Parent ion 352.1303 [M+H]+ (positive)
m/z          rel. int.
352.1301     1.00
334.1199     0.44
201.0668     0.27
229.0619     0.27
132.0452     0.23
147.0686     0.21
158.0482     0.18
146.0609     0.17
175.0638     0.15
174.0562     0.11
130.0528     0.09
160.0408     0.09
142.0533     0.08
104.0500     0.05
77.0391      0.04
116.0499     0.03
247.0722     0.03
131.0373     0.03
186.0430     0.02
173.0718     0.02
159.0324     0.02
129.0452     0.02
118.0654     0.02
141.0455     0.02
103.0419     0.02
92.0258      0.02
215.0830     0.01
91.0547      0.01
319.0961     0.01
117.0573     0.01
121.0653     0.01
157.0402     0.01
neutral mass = 351.1219
candidate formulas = C20H13N7 (-0.6 ppm), C19H17N3O4 (+3.2 ppm), C15H19FN5O2P (-8.6 ppm), C16H19ClFN5O (-9.1 ppm); 77 CHNOPSFCl formulas within 10 ppm
formula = C19H17N3O4
fragments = 334.1199 C19H16N3O3+; 229.0619 C12H9N2O3+; 201.0668 C11H9N2O2+; 158.0482 C9H6N2O+; 132.0452 C8H6NO+
neutral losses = H2O (water) to 334.1199
smiles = COc1ccc(-n2ccc(=O)c(C(=O)Nc3ccccc3OC)n2)cc1
instrument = Bruker timsTOF Pro 2
collision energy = stepped 20/40/60 eV
ccs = 182.5
